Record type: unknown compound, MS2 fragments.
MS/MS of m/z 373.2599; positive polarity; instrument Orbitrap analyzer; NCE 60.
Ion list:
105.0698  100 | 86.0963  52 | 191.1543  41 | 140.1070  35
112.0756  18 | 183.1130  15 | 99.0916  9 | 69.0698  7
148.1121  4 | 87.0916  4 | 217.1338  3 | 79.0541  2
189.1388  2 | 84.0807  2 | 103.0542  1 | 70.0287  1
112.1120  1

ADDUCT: [M+H]+
FORMULA: C21H32N4O2
SMILES: c1cccc(CCN2CCN(C(=O)NCCC(=O)N3CCCCC3)CC2)c1
